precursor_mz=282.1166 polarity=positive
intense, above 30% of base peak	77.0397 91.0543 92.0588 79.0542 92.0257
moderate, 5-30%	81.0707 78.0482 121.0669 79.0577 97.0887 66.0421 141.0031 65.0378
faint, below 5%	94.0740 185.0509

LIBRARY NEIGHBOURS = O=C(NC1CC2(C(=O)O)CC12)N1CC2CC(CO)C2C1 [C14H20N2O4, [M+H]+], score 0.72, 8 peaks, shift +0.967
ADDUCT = [M+H-H2O]+
NEUTRAL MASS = 299.1191
FORMULA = C14H21NO4S
FRAGMENTS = 91.0543 C7H7+, 79.0542 C6H7+, 77.0397 C6H5+
SMILES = CCOc1cccc(S(=O)(=O)NCC2CCCC2O)c1
INSTRUMENT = Bruker timsTOF Pro 2
COLLISION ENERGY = 60 eV
CCS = 164.1
